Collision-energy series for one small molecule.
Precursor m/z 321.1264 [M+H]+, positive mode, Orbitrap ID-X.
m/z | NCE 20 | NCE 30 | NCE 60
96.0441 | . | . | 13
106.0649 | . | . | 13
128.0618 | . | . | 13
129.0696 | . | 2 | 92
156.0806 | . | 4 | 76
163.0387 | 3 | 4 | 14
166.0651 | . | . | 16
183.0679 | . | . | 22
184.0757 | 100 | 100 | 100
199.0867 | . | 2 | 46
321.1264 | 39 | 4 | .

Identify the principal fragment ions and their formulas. 199.0867 C12H11N2O+, 184.0757 C12H10NO+, 183.0679 C12H9NO+, 166.0651 C12H8N+, 156.0806 C11H10N+, 106.0649 C7H8N+, 96.0441 C5H6NO+. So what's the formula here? C16H20N2O3S. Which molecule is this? N-METHYL-N-[(2-PHENOXYPYRIDIN-3-YL)METHYL]PROPANE-1-SULFONAMIDE. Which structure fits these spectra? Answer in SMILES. CCCS(=O)(=O)N(C)Cc1cccnc1Oc1ccccc1.
